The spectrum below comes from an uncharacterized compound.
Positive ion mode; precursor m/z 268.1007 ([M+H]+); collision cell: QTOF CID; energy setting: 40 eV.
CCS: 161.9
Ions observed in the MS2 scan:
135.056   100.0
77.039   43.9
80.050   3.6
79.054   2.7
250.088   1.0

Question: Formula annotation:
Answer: C11H11F2N5O
Question: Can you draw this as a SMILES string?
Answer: O=C(Nc1cnn(C(F)F)c1)c1cc(C2CC2)[nH]n1
